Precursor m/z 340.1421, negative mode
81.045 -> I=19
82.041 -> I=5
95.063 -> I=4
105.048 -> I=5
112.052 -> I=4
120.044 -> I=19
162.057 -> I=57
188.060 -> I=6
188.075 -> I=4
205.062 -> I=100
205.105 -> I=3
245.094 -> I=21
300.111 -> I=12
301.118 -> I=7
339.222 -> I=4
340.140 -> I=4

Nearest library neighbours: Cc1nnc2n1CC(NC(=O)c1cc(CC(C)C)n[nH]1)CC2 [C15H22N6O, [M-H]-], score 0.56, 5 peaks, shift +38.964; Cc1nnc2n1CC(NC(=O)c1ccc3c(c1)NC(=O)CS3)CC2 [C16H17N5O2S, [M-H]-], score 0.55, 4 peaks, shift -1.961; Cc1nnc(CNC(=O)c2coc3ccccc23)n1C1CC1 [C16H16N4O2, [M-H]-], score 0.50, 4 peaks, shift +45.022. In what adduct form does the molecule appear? [M-H]-. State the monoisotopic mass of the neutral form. 341.1488. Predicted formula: C17H19N5O3. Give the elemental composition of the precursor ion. C17H18N5O3-. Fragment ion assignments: 162.057 C9H8NO2-; 82.041 C3H4N3-; 81.045 C4H5N2-. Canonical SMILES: C1CC1n1c(C)nnc1CNC(=O)c1ccc2c(c1)N(C)C(=O)CO2. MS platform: Bruker timsTOF Pro 2. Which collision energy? 40 eV. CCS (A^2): 190.1.
